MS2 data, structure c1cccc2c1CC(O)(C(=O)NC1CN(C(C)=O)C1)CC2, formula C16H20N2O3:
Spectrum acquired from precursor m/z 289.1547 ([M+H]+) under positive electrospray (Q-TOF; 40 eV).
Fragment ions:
84.0449 40 C4H6NO+
101.0716 148 C4H9N2O+
102.0555 60 C4H8NO2+
116.0712 49 C5H10NO2+
117.0701 72 C9H9+
127.0555 84 C10H7+
128.0629 185 C10H8+
129.0707 999 C10H9+
131.0864 165 C10H11+
141.0668 86 C6H9N2O2+
147.0814 58 C10H11O+
156.0811 107 C11H10N+
157.0656 436 C11H9O+
182.0972 73 C13H12N+
229.1339 33 C14H17N2O+
230.1187 53 C14H16NO2+
Collision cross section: 167.6
